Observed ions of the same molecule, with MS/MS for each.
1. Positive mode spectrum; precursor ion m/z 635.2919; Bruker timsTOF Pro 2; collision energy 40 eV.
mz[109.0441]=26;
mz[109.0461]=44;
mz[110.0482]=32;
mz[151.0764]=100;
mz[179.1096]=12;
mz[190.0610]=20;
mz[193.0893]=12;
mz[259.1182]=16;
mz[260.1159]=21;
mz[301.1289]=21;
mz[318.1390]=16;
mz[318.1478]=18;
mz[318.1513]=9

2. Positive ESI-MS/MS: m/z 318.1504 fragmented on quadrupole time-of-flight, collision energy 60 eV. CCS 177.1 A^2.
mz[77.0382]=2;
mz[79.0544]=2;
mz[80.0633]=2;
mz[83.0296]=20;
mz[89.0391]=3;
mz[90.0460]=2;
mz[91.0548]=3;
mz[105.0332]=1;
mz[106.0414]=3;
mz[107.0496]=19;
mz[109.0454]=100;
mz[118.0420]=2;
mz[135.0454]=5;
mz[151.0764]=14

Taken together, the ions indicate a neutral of 317.1423 from 635.2919 as [2M+H]+, 317.1431 from 318.1504 as [M+H]+.
1. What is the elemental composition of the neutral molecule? C18H20FNO3
2. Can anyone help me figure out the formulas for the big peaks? from the [2M+H]+ precursor, 190.0610 C11H10O3+, 109.0441 C7H6F+
3. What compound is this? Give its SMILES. COc1ccc(CCC(=O)NCc2ccc(F)cc2)cc1OC
